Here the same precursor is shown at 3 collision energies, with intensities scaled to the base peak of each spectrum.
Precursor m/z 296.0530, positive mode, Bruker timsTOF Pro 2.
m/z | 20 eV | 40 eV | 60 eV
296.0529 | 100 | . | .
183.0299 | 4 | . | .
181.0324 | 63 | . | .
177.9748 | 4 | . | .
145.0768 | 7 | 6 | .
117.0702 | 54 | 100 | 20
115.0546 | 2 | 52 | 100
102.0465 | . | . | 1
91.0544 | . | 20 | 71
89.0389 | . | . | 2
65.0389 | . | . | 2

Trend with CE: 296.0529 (C12H14N3O2S2+) dominant early, 115.0546 (C9H7+) dominant late.
Adduct:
[M+H]+
Assigned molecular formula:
C12H13N3O2S2
Annotation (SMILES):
Cc1nnc(NS(=O)(=O)c2ccc3c(c2)CCC3)s1
Best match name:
N-(5-methyl-1,3,4-thiadiazol-2-yl)-2,3-dihydro-1H-indene-5-sulfonamide
